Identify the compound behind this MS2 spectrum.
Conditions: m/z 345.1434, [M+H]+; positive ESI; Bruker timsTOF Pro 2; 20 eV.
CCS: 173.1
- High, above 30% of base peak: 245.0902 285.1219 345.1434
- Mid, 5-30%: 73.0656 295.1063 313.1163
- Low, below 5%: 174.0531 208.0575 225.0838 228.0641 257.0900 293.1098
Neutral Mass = 344.1348
Precursor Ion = C16H20F3N2O3+
Fragments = 313.1163 C15H16F3N2O2+; 295.1063 C15H14F3N2O+; 285.1219 C14H16F3N2O+; 245.0902 C11H12F3N2O+; 228.0641 C11H9F3NO+; 73.0656 C4H9O+
Neutral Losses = CH4O (methanol) to 313.1163
Formula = C16H19F3N2O3
Rdbe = 7
Groups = amide; lactam; methoxy; benzene ring; trifluoromethyl
Smiles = COC(C)(C)C(=O)NC1CCN(c2ccccc2C(F)(F)F)C1=O
Name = 2-methoxy-2-methyl-N-{2-oxo-1-[2-(trifluoromethyl)phenyl]pyrrolidin-3-yl}propanamide
